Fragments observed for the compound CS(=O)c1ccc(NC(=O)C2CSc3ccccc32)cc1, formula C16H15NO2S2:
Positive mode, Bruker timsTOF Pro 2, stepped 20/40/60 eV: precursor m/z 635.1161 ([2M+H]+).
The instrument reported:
30-100% at m/z 318.0622 [C16H16NO2S2+].
5-30% at m/z 135.0264 [C8H7S+] 139.0453 [C7H9NS+] 156.0482 [C7H10NOS+].
0-5% at m/z 141.0247 [C6H7NOS+].
